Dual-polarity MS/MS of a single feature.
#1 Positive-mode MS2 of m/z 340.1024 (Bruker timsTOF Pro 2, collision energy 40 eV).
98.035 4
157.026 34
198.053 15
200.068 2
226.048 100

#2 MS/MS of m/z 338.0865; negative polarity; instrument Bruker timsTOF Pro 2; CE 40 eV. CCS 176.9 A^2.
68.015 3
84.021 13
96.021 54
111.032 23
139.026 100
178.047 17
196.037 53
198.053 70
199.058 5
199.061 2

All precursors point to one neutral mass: 339.0951 from 340.1024 as [M+H]+; 339.0938 from 338.0865 as [M-H]-.
{"formula": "C14H12F3N5O2", "fragments": "from the [M-H]- precursor, 198.053 C10H7F3N-; 196.037 C10H5F3N-; 139.026 C4H3N4O2-; 111.032 C3H3N4O-; 96.021 C3H2N3O-", "name": "1-methyl-N-[(5-oxo-4,5-dihydro-1H-1,2,4-triazol-3-yl)methyl]-5-(trifluoromethyl)-1H-indole-2-carboxamide", "smiles": "Cn1c(C(=O)NCc2n[nH]c(=O)[nH]2)cc2cc(C(F)(F)F)ccc21"}
